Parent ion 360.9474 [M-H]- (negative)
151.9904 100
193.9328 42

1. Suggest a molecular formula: C14H10Cl4N2O
2. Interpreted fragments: 193.9328 C6H3Cl3N-; 151.9904 C7H3ClNO-
3. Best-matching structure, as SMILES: c1cc(O)c(C(C)=NNc2c(Cl)cc(Cl)cc2Cl)cc1Cl
4. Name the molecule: Mitochondrial Fusion Promoter M1
5. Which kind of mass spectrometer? Orbitrap ID-X
6. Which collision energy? 30% (normalized)
